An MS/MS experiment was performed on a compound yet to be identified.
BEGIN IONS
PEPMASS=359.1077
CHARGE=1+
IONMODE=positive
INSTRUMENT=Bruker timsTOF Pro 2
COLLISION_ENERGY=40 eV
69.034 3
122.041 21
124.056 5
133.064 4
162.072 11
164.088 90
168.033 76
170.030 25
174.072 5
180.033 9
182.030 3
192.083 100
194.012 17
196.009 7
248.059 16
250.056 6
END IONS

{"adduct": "[M+H]+", "formula": "C18H16ClFN4O", "smiles": "C1(C(=O)Nc2nc3c(Cl)cccc3[nH]2)CCN(c2ccccc2F)C1"}
